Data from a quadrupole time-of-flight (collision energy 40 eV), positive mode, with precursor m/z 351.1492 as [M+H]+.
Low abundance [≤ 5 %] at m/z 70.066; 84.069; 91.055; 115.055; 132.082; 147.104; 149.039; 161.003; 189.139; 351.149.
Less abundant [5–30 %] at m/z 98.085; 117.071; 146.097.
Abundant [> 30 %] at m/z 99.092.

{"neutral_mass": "350.1413", "precursor_ion": "C16H23N4O3S+", "formula": "C16H22N4O3S", "rdbe": "8", "name": "4-[(3-benzyl-4-methylpiperazin-1-yl)sulfonyl]-5-methyl-1,2-oxazol-3-amine", "smiles": "Cc1onc(N)c1S(=O)(=O)N1CCN(C)C(Cc2ccccc2)C1"}
